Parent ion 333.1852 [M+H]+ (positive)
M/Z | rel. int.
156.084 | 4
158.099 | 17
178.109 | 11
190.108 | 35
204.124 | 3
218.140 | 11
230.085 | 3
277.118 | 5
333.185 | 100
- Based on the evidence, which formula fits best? C16H24N6S
- SMILES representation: n1cnc2c(ncn2C)c1N1CCCN(C2CCSCC2)CC1
- Instrument: Orbitrap ID-X
- CE: NCE 20%
